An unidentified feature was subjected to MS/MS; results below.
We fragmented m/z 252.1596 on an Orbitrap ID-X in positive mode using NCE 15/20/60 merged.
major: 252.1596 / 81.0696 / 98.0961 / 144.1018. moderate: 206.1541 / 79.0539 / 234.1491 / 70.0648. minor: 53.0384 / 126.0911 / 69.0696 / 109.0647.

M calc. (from [M+H]+): 252.1596 - 1.0073 = 251.1523 Da
With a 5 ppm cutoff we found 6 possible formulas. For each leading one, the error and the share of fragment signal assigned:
C14H21NO3 +0.7 ppm, 92%
C12H23F2NS +1.6 ppm, 57%
C7H21N7OS -2.0 ppm, 58%
C11H22FNO4 -3.8 ppm, 45%
C8H22N5O2P +4.8 ppm, 76%
The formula C14H21NO3 best accounts for the observed fragments, at +0.7 ppm and RDBE 5.
Fragment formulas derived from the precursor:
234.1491 C14H20NO2+, loss of water (H2O)
206.1541 C13H20NO+, loss of formic acid (or H2O + CO) (CH2O2)
144.1018 C7H14NO2+, loss of C7H8O
98.0961 C6H12N+, loss of C8H10O3
81.0696 C6H9+, loss of C8H13NO3
79.0539 C6H7+, loss of C8H15NO3
70.0648 C4H8N+, loss of C10H14O3
53.0384 C4H5+, loss of C10H17NO3
Fragment-to-structure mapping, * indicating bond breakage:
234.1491 *C(=O)C1(C)CCCN(C(=O)C2CC=CCC2)C1
206.1541 *C1(C)CCCN(C(=O)C2CC=CCC2)C1
144.1018 *N1CCCC(C)(C(=O)O)C1
98.0961 *N1CCCC(*)(C)C1
The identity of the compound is CC1(C(=O)O)CCCN(C(=O)C2CC=CCC2)C1, formula C14H21NO3.
